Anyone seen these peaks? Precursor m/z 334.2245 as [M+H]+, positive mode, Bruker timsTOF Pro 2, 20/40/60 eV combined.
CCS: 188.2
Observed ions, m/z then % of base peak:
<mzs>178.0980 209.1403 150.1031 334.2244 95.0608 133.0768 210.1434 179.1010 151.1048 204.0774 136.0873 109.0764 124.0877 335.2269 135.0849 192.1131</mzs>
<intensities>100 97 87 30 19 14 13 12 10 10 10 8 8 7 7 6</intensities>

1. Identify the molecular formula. C17H27N5O2
2. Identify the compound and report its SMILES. C1CCCCC1NC(=O)NC1CCC(=O)N(C)C1c1ccnn1C
